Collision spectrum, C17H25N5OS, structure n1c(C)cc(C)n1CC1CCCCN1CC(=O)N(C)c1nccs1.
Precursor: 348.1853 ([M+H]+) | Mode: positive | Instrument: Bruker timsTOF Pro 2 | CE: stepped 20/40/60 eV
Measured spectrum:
"m/z","Rel. Int. [%]","annotation"
"81.0700","3","C6H9+"
"82.0653","23","C5H8N+"
"86.0061","3","C3H4NS+"
"98.0967","3","C6H12N+"
"110.0969","100","C7H12N+"
"115.0328","7","C4H7N2S+"
"127.0330","13","C5H7N2S+"
"138.0920","23","C8H12NO+"
"155.0281","28","C6H7N2OS+"
"206.1661","68","C12H20N3+"
"252.1171","23","C12H18N3OS+"
"348.1858","62","C17H26N5OS+"
